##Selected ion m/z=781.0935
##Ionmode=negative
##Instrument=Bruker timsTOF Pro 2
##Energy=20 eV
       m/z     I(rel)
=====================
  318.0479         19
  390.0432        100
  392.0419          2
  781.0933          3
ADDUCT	[2M-H]-
NEUTRAL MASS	391.0506
FORMULA	C16H14ClN5O3S
FRAGMENTS	390.0432 C16H13ClN5O3S-
